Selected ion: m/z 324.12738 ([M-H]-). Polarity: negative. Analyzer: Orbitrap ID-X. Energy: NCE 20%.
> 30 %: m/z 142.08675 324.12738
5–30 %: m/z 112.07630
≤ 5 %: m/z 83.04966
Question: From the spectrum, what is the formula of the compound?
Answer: C16H23NO4S
Question: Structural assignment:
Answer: Cc1ccc(CNC(=O)C2(C(C)C)COC2)cc1S(C)(=O)=O
